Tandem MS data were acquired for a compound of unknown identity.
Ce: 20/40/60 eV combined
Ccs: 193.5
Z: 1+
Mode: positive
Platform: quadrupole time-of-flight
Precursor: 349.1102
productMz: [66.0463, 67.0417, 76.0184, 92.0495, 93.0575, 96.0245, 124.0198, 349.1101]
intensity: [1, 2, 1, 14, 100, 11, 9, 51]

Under [M+H]+, neutral M equals 349.1102 - 1.0073 = 348.1029 Da.
104 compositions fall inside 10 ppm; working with C19H13FN4O2 (+1.9 ppm; RDBE 15).
Breaking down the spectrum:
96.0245 C5H3FN+, loss of C14H11N3O2
92.0495 C6H6N+, loss of C13H8FN3O2
Fragments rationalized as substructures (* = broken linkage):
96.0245 *c1cncc(F)c1
92.0495 *Cc1cccnc1
Identification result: 3-fluoro-5-(3-{3-[(pyridin-3-yl)methoxy]phenyl}-1,2,4-oxadiazol-5-yl)pyridine (C19H13FN4O2) with SMILES Fc1cncc(-c2nc(-c3cccc(OCc4cccnc4)c3)no2)c1.
